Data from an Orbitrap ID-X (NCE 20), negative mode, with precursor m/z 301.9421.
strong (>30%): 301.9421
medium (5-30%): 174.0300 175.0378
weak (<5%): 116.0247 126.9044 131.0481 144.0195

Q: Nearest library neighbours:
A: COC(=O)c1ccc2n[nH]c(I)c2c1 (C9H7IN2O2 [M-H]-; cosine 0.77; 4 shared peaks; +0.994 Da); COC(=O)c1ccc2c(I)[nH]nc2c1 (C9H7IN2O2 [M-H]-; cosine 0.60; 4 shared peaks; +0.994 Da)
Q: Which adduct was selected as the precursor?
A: [M-H]-
Q: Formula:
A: C8H6IN3O2
Q: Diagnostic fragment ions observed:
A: 126.9044 = iodide
Q: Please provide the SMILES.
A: COC(=O)c1cnc2n[nH]c(I)c2c1
Q: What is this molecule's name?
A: METHYL 3-IODO-1H-PYRAZOLO[3,4-B]PYRIDINE-5-CARBOXYLATE
